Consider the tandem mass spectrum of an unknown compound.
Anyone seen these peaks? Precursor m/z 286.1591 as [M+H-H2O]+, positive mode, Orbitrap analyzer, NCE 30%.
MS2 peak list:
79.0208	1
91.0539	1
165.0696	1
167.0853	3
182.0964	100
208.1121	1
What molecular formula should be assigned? C21H21NO. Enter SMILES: OC(CC(Nc1ccccc1)c1ccccc1)c1ccccc1.
